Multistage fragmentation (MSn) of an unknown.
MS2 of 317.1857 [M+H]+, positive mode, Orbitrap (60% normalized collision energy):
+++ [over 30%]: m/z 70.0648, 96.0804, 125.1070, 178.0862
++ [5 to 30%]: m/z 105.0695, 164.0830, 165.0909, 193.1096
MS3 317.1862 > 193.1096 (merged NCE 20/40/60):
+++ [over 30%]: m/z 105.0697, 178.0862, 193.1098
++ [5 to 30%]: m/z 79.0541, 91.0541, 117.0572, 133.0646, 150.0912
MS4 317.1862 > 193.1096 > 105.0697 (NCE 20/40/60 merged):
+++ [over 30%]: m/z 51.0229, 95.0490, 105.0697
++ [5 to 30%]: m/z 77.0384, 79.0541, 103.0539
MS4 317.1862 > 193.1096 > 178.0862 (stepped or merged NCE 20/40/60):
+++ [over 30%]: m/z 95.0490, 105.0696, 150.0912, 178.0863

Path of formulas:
C18H25N2O3+ -(C7H10NO)-> C11H15NO2+ -(C3H6NO2)-> C8H9+
C18H25N2O3+ -(C7H10NO)-> C11H15NO2+ -(CH3)-> C10H12NO2+
MolecularFormula:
C18H24N2O3
Best-matching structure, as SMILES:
COc1cc2c(cc1OC)CN(C1CCN(C3CC3)C1=O)CC2
